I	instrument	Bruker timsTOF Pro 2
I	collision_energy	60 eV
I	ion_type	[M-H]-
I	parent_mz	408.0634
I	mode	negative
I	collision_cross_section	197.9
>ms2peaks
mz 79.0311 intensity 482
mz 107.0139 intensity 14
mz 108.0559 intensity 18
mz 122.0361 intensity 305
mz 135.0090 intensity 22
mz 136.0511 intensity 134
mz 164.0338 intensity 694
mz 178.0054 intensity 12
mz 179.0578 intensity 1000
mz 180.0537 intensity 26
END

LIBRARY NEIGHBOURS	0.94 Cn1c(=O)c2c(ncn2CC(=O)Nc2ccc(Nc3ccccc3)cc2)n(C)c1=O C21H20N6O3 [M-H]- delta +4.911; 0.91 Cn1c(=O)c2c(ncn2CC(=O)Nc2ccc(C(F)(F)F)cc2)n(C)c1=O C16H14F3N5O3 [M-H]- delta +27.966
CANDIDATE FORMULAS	C17H17Cl2N5O3 (-0.4 ppm), C19H7F4N7 (+1.9 ppm), C11H19Cl2F2N5O5 (-6.0 ppm), C12H20F4N3O2PS2 (+8.8 ppm); 219 CHNOPSFCl formulas within 10 ppm
FORMULA	C17H17Cl2N5O3
PRECURSOR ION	C17H16Cl2N5O3-
FRAGMENTS	179.0578 C7H7N4O2-
GROUPS	amide; benzene ring; imidazole; pyrimidine; aryl chloride
SMILES	CC(NC(=O)Cn1cnc2c1c(=O)n(C)c(=O)n2C)c1ccc(Cl)cc1Cl
